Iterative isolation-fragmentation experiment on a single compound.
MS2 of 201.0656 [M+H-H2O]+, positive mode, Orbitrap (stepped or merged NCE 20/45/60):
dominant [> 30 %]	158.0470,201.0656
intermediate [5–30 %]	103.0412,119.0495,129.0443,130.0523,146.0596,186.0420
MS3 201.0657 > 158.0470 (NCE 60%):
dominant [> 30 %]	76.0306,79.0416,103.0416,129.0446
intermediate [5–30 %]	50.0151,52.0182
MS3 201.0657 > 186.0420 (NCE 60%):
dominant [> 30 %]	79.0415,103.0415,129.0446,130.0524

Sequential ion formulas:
C11H9N2O2+ -(C2H3O)-> C9H6N2O+
C11H9N2O2+ -(CH3)-> C10H6N2O2+
Which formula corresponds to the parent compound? C11H10N2O3. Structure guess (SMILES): n1(C)nc(CC(=O)O)c2ccccc2c1=O.
